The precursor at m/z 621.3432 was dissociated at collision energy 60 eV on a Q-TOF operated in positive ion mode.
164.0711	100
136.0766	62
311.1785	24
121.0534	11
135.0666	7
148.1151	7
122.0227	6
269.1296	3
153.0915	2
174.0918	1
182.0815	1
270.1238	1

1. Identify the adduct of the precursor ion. [2M+H]+
2. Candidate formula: C19H22N2O2
3. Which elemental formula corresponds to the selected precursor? C38H45N4O4+
4. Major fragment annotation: 269.1296 C16H17N2O2+; 164.0711 C9H10NO2+; 136.0766 C8H10NO+; 122.0227 C6H4NO2+
5. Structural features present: amide; benzene ring; pyridine
6. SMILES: CCCOc1cccnc1C(=O)N1CCc2cc(C)c(C)cc21
